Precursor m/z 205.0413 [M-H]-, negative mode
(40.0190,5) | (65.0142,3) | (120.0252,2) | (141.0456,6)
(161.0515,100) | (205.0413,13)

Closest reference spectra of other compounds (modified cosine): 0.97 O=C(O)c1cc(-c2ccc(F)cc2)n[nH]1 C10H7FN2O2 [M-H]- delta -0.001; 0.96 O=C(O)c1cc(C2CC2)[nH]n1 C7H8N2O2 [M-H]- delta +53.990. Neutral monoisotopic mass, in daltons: 206.0492. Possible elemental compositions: C7H11ClF4 (+0.2 ppm), C13H6N2O (+2.7 ppm), C10H7FN2O2 (-2.8 ppm); 4 CHNOPSFCl formulas within 5 ppm. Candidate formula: C10H7FN2O2. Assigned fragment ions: 161.0515 C9H6FN2-; 141.0456 C9H5N2-. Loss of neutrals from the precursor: CO2 (carbon dioxide) to 161.0515. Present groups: carboxylic acid, benzene ring, pyrazole, aryl fluoride. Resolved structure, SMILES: O=C(O)c1cc(-c2ccccc2F)n[nH]1. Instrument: Orbitrap ID-X. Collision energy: NCE 15.
